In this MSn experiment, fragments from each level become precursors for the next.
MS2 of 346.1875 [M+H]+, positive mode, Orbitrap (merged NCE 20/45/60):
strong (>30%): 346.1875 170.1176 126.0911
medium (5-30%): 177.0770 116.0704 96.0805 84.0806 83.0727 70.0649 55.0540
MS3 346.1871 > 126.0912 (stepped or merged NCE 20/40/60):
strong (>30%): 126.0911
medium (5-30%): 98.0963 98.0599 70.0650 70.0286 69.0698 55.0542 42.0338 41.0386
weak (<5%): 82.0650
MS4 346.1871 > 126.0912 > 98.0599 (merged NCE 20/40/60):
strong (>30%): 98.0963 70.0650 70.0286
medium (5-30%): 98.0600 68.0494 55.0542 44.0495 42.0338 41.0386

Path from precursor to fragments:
C17H24N5O3+ -(C10H12N4O2)-> C7H12NO+ -(C2H4)-> C5H8NO+
Give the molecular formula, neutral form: C17H23N5O3
Please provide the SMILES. Cn1cc(-c2cnc(OC3CCN(C4COCC4O)CC3)nc2)cn1
What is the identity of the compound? 4-(4-{[5-(1-methyl-1H-pyrazol-4-yl)pyrimidin-2-yl]oxy}piperidin-1-yl)oxolan-3-ol
